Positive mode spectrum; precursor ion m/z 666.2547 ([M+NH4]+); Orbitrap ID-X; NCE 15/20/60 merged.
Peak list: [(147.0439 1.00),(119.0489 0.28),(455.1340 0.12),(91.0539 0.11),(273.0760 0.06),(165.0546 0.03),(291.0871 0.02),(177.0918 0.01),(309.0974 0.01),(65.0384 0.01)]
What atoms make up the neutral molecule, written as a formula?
C35H36O12
Record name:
feroxin B
Tentative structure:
CC1CC(OC2OC(COC(=O)C=Cc3ccc(O)cc3)C(OC(=O)C=Cc3ccc(O)cc3)C(O)C2O)Cc2cc(O)cc(O)c21
